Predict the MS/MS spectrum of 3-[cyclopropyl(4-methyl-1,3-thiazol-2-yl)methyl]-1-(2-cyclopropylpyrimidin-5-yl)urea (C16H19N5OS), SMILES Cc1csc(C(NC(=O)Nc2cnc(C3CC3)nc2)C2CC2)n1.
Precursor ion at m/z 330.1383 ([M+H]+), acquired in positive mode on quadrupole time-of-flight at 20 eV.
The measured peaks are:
moz: [150.0373, 152.0533, 162.0665, 169.0797]
h: [3.0, 100.0, 79.7, 7.3]
annotation: ["C8H8NS+", "C8H10NS+", "C8H8N3O+", "C8H13N2S+"]
CCS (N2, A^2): 253.7
